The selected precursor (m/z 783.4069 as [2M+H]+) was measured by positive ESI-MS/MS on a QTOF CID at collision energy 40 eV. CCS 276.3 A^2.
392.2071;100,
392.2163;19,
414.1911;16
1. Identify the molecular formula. C22H25N5O2
2. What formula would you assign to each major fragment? 392.2071 C22H26N5O2+
3. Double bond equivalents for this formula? 13
